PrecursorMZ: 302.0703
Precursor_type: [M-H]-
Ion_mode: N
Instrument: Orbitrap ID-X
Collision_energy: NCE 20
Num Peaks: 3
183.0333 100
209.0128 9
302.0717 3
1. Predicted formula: C15H14ClN3O2
2. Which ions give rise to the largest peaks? 209.0128 C9H6ClN2O2-, 183.0333 C8H8ClN2O-
3. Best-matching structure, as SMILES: O=C(Cc1ccccc1Cl)NNC(=O)Nc1ccccc1
